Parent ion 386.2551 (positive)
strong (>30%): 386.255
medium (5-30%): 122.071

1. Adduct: [M+H]+
2. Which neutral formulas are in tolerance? C21H31N5O2 (+0.1 ppm), C16H34F3N5S (-2.3 ppm), C15H37Cl2N7 (-2.4 ppm), C20H35NO6 (+3.6 ppm), C18H37F2NO3S (+4.2 ppm); 16 CHNOPSFCl formulas within 5 ppm
3. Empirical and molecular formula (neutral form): C21H31N5O2
4. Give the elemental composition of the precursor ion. C21H32N5O2+
5. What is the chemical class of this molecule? Piperazines
6. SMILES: O=C1CC2(CCCC2)CC(=O)N1CCCCN1CCN(c2ncccn2)CC1
7. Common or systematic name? buspirone
8. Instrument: Orbitrap ID-X
9. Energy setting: NCE 20%
